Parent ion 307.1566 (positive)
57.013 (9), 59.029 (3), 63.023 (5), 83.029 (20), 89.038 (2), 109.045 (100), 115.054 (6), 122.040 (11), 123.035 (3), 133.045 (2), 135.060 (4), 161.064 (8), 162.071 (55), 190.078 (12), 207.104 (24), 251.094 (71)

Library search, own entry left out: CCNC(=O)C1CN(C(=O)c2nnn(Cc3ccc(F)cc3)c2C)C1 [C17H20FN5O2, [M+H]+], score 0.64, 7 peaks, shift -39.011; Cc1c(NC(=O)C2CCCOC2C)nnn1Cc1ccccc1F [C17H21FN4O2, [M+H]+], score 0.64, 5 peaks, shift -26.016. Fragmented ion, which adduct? [M+H]+. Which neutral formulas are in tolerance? C15H19FN4O2 (+0.4 ppm), C16H23N2O2P (-1.3 ppm), C10H20ClFN8 (+3.2 ppm), C18H18N4O (+4.1 ppm), C10H19F5N4O (+4.6 ppm); 14 CHNOPSFCl formulas within 5 ppm. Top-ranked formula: C15H19FN4O2. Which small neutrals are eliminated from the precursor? C4H8 (butene) to 251.094, C5H8O2 (a Boc group, as isobutene + CO2) to 207.104. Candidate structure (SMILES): c1cccc(Cn2cc(CNC(=O)OC(C)(C)C)nn2)c1F. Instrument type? Orbitrap ID-X, MSn scans merged into one pseudo-MS2. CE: merged NCE 15/20/40/60.
